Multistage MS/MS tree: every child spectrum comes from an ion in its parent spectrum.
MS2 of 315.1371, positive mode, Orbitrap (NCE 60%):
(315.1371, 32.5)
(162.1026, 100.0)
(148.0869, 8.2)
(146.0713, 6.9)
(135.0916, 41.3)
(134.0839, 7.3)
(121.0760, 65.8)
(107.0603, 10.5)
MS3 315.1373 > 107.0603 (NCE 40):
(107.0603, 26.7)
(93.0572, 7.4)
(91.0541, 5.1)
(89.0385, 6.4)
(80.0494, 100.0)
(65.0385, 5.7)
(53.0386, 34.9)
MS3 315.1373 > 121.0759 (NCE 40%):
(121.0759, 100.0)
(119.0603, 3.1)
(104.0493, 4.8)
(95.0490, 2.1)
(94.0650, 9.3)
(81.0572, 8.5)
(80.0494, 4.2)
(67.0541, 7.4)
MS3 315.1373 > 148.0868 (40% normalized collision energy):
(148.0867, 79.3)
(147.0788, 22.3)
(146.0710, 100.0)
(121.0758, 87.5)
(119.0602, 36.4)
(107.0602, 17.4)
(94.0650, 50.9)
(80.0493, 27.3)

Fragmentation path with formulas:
C17H20ClN4+ -(C11H13ClN2)-> C6H7N2+
C17H20ClN4+ -(C10H11ClN2)-> C7H9N2+
C17H20ClN4+ -(C9H10ClN)-> C8H10N3+
1. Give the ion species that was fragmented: [M+H]+
2. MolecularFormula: C17H19ClN4
3. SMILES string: Clc1cccc(N2CCN(c3ncnc4c3CCC4)CC2)c1
4. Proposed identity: 1-(3-chlorophenyl)-4-{5H,6H,7H-cyclopenta[d]pyrimidin-4-yl}piperazine
